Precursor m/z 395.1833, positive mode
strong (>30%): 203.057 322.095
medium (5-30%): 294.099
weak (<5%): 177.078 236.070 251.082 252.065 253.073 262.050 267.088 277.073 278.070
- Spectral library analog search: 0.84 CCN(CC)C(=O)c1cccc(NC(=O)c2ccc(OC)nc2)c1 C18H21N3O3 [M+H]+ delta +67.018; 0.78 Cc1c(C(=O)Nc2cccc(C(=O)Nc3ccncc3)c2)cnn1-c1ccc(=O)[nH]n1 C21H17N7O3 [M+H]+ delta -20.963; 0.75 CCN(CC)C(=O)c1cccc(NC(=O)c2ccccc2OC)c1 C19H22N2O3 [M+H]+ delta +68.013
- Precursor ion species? [M+H]+
- Neutral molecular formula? C20H22N6O3
- Key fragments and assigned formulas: 322.095 C16H12N5O3+; 294.099 C15H12N5O2+; 203.057 C9H7N4O2+
- What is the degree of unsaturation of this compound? 13
- Can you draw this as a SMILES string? Cc1c(C(=O)Nc2cccc(C(=O)NC(C)(C)C)c2)cnn1-c1ccc(=O)[nH]n1
- What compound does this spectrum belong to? N-[3-(tert-butylcarbamoyl)phenyl]-5-methyl-1-(6-oxo-1,6-dihydropyridazin-3-yl)-1H-pyrazole-4-carboxamide
- MS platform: Bruker timsTOF Pro 2
- Which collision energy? 40 eV
- CCS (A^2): 210.7
